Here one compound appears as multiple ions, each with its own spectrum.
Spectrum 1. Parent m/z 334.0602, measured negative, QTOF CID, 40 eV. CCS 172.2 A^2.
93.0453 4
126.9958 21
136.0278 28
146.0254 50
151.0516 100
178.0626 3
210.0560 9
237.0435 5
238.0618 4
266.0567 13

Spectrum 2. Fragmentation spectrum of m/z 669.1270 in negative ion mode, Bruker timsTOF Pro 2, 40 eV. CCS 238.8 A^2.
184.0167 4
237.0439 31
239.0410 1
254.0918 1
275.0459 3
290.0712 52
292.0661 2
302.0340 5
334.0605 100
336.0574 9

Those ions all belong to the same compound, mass 335.0675 from 334.0602 as [M-H]-; 335.0671 from 669.1270 as [2M-H]-.
Question: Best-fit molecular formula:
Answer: C15H14ClN3O4
Question: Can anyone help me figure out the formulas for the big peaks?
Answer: from the [2M-H]- precursor, 334.0605 C15H13ClN3O4-; 302.0340 C14H9ClN3O3-; 184.0167 C8H7ClNO2-
Question: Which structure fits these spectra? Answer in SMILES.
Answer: COC(=O)c1n[nH]c2c1CN(C(=O)c1cc(O)ccc1Cl)CC2
